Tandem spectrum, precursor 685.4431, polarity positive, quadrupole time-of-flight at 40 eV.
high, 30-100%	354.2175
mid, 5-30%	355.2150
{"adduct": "[2M+Na]+", "formula": "C19H29N3O2", "precursor_ion": "C38H58N6NaO4+"}
